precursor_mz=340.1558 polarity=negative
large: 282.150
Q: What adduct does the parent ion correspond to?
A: [M-H]-
Q: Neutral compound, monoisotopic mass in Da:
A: 341.1627
Q: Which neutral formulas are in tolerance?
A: C12H25ClFN5O3 (+0.2 ppm), C20H23NO4 (+1.1 ppm), C12H27N3O6S (+3.0 ppm), C20H24ClN3 (-8.2 ppm); 41 CHNOPSFCl formulas within 10 ppm
Q: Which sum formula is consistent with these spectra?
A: C20H23NO4
Q: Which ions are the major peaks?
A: 282.150 C18H20NO2-
Q: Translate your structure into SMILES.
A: CCc1cccc(C)c1NC(=O)c1cc(C)c(OCC(=O)O)c(C)c1
Q: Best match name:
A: 2-{4-[(2-ethyl-6-methylphenyl)carbamoyl]-2,6-dimethylphenoxy}acetic acid
Q: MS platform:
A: Bruker timsTOF Pro 2
Q: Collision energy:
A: 20 eV
Q: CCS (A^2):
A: 204.0
